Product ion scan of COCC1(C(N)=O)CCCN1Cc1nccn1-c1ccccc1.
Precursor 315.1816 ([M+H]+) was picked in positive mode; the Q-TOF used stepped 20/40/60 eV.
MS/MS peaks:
**DOMINANT** 114.092	157.077
**INTERMEDIATE** 82.065	103.055	130.066	156.069	171.113	270.161	315.182
**MINOR** 77.039	104.051	116.050	117.058
CCS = 172.2
